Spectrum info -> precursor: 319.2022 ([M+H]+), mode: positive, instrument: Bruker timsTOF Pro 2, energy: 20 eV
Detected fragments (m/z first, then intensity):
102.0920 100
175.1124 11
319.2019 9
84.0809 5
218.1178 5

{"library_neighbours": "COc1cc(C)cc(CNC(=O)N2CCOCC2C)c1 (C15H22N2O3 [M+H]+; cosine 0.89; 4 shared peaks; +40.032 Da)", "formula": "C18H26N2O3", "groups": "alcohol, methoxy, urea, benzene ring", "smiles": "COc1ccc2c(c1)CCCC2CNC(=O)N(CCO)C1CC1"}
